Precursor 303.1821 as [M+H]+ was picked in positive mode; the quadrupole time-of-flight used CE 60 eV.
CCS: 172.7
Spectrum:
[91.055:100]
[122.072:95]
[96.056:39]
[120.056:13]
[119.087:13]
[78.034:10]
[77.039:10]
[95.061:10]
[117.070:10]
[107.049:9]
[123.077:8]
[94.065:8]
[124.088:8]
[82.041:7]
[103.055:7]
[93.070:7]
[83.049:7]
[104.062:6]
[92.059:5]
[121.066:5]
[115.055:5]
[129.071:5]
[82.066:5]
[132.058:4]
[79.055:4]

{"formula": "C16H22N4O2", "smiles": "Cc1cccc(OCC(O)CNC2CCc3ncnn3C2)c1", "name": "1-(3-methylphenoxy)-3-({5H,6H,7H,8H-[1,2,4]triazolo[1,5-a]pyridin-6-yl}amino)propan-2-ol"}
